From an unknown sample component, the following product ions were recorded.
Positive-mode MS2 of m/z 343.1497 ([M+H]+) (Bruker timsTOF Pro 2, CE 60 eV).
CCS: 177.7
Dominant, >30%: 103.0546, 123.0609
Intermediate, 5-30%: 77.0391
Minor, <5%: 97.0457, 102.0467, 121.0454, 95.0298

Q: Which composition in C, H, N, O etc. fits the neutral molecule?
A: C16H23FN2O3S
Q: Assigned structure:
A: CC(c1ccc(F)cc1)N(C)CC(=O)NC1(C)CCS(=O)(=O)C1
